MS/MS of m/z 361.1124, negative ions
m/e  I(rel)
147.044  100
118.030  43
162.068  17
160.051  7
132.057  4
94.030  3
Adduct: [M-H]-
Neutral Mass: 362.1190
Candidate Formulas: C14H17F3N4O4 (-1.4 ppm), C17H16F2N4O3 (+1.7 ppm), C15H18F4N4S (+2.3 ppm), C18H23N2O2PS (-5.8 ppm); 107 CHNOPSFCl formulas within 10 ppm
Formula: C17H16F2N4O3
Fragments: 160.051 C8H6N3O-, 118.030 C7H4NO-
Smiles: Cn1nc(-c2ccco2)cc1NC(=O)NCc1cccc(OC(F)F)c1
Instrument: Bruker timsTOF Pro 2
Collision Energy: 60 eV
Ccs: 188.6
